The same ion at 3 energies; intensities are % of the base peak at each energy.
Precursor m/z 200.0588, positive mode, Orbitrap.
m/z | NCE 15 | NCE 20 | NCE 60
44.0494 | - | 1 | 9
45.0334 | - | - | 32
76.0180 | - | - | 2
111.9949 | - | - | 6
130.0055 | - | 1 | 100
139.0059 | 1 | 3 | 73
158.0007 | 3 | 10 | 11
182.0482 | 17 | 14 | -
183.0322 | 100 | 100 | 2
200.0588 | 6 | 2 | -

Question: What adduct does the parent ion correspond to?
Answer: [M+H]+
Question: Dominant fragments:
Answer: 183.0322 C8H8ClN2O+, 182.0482 C8H9ClN3+, 139.0059 C6H4ClN2+
Question: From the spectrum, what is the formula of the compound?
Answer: C8H10ClN3O
Question: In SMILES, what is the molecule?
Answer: c1cc(Cl)cnc1C(=O)NCCN
Question: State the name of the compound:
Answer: Lazabemide
